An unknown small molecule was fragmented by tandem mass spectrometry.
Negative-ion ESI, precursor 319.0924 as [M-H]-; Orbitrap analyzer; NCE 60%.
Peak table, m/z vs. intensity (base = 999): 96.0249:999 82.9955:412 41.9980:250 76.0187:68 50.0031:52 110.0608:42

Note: [M-H]- assumed; M = 319.0924 + 1.0073 = 320.0997 Da.
Mass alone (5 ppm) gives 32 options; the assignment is C16H17FN2O2S, error +0.6 ppm, RDBE 9.
Fragment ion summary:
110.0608 C6H8NO-, loss of C10H8FNOS
96.0249 C5H3FN-, loss of C11H13NO2S
82.9955 C4H3S-, loss of C12H13FN2O2
76.0187 C5H2N-, loss of C11H14FNO2S
41.9980 CNO-, loss of C15H16FNOS; cyanate
Substructures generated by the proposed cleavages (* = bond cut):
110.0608 *NC(*)C1CCOCC1
96.0249 *c1cncc(F)c1
82.9955 *c1cccs1
76.0187 *c1cncc(*)c1
Structure: O=C(NC(c1cccs1)C1CCOCC1)c1cncc(F)c1 (C16H17FN2O2S).
